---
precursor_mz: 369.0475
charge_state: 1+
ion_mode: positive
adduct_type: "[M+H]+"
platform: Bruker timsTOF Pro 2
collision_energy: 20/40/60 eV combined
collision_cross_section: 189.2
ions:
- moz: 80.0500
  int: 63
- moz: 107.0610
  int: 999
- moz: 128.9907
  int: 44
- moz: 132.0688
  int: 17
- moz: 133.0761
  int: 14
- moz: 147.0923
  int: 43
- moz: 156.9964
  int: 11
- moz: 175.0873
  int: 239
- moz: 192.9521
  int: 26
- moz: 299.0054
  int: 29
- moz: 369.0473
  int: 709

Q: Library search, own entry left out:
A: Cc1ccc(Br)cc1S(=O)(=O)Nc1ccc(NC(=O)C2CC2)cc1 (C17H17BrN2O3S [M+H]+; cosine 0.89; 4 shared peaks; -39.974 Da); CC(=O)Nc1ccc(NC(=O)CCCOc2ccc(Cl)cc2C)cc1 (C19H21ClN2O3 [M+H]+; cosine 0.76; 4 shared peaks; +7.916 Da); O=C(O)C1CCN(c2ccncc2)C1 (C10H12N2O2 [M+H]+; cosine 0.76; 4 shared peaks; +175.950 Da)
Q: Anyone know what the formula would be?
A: C16H14ClFN2O3S
Q: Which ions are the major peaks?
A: 128.9907 C6H3ClF+
Q: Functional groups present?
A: amide; aniline nitrogen; sulfonamide; benzene ring; aryl fluoride; aryl chloride
Q: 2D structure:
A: c1cc(F)c(Cl)cc1S(=O)(=O)Nc1ccc(NC(=O)C2CC2)cc1
